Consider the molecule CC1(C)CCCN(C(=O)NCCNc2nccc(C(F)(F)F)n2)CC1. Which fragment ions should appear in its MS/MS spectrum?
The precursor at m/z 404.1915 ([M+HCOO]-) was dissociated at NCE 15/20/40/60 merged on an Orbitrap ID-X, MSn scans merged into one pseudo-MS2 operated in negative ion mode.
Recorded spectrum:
| m/z | rel. int. |
|---|---|
| 41.9983 | 45 |
| 44.9977 | 100 |
| 92.0253 | 5 |
| 162.0282 | 15 |
| 231.0493 | 49 |
| 358.1855 | 49 |
